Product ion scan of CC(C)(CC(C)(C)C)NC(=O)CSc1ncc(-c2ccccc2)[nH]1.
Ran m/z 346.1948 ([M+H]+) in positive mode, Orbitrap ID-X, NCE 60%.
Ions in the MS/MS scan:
[57.0696]=215 C4H9+
[117.0570]=348
[148.0215]=53
[175.0325]=1000 C9H7N2S+
[176.0401]=59 C9H8N2S+
[189.0481]=226 C10H9N2S+
[217.0433]=277 C11H9N2OS+
